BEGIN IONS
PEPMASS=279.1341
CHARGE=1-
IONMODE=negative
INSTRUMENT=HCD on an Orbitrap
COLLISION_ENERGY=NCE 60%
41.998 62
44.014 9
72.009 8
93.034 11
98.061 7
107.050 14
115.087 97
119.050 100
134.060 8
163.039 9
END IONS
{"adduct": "[M-H]-", "formula": "C14H20N2O4", "fragments": "119.050 C8H7O-, 115.087 C5H11N2O-, 41.998 CNO-", "diagnostic_ions": "41.998 = cyanate", "class": "Carboxylic acids and derivatives / Amino acids, peptides, and analogues", "smiles": "CC(C)C(N)C(=O)NC(Cc1ccc(O)cc1)C(=O)O", "name": "Val-Tyr"}
